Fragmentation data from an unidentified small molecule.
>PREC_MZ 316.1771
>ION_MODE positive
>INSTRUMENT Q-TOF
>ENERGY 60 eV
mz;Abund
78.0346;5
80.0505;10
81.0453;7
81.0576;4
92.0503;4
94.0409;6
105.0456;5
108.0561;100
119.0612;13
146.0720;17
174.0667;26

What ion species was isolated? [M+H]+
So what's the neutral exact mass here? 315.1695
Write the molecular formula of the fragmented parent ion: C16H22N5O2+
What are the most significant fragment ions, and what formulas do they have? 174.0667 C9H8N3O+; 146.0720 C8H8N3+; 119.0612 C7H7N2+; 80.0505 C5H6N+; 78.0346 C5H4N+
Fragment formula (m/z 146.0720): C8H8N3+
Formula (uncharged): C16H21N5O2
How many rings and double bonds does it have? 9
Identify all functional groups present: amide, tertiary amine, morpholine, pyrrolidine, pyrazole, pyrimidine
Enter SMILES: Cc1nc2ccnn2c(C)c1C(=O)N1CC2OCCN(C)C2C1
Which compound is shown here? 6-[(4aS,7aR)-4-methyl-octahydropyrrolo[3,4-b][1,4]oxazine-6-carbonyl]-5,7-dimethylpyrazolo[1,5-a]pyrimidine
